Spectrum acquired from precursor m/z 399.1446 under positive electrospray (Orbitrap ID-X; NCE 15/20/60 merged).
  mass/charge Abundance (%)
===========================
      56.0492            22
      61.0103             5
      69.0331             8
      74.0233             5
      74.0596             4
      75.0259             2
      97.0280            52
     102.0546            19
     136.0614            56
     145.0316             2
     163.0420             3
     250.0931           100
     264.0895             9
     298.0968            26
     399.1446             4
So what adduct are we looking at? [M]+. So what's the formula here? C15H23N6O5S+. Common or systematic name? S-adenosyl-L-methionine. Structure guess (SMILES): C[S+](CCC(N)C(=O)O)CC1OC(n2cnc3c(N)ncnc32)C(O)C1O.
